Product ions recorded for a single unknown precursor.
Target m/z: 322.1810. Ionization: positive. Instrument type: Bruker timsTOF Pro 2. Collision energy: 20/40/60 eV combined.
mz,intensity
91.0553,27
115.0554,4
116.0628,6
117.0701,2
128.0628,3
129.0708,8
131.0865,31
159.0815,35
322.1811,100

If [M+H]+ is correct, the neutral compound is 322.1810 - 1.0073 = 321.1737 Da.
Mass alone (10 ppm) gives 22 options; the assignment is C21H23NO2, error +2.6 ppm, RDBE 11.
Working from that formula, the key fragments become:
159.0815 C11H11O+, loss of C10H13NO
131.0865 C10H11+, loss of C11H13NO2
129.0708 C10H9+, loss of C11H15NO2
116.0628 C9H8+, loss of C12H16NO2
91.0553 C7H7+, loss of C14H17NO2; benzyl/tropylium
Which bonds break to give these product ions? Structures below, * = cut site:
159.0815 *C(=O)c1cccc2c1CCCC2
131.0865 *c1cccc2c1CCCC2
129.0708 *c1cccc2c1CCCC2
ID: O=C(c1cccc2c1CCCC2)N1CC(CO)(c2ccccc2)C1  FORMULA: C21H23NO2
